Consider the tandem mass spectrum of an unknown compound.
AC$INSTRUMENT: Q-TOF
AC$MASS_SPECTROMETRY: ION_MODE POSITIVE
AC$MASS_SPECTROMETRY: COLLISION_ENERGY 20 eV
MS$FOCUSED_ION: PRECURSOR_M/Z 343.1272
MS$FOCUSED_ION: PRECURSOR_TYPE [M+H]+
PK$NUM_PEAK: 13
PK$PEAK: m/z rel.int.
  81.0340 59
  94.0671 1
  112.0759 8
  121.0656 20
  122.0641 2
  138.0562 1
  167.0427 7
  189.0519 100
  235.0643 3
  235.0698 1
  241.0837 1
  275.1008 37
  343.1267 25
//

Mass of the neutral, [M+H]+ basis: 343.1272 - 1.0073 = 342.1199 Da
Of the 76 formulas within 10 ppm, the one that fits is C16H17F3N2O3 (+2.3 ppm, RDBE 8).
The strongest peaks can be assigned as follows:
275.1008 C12H14F3N2O2+, loss of C4H4O
189.0519 C9H8F3O+, loss of C7H10N2O2
167.0427 C5H6F3N2O+, loss of C11H12O2
112.0759 C6H10NO+, loss of C10H8F3NO2
81.0340 C5H5O+, loss of C11H13F3N2O2
Pieces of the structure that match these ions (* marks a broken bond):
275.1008 *CN(C)C(=O)NC(c1ccc(OC)cc1)C(F)(F)F
189.0519 *C(c1ccc(OC)cc1)C(F)(F)F
167.0427 *CN(C)C(=O)NC(*)C(F)(F)F
112.0759 *N(C)Cc1ccco1
Solution: 3-[(furan-2-yl)methyl]-3-methyl-1-[2,2,2-trifluoro-1-(4-methoxyphenyl)ethyl]urea (C16H17F3N2O3), SMILES COc1ccc(C(NC(=O)N(C)Cc2ccco2)C(F)(F)F)cc1.
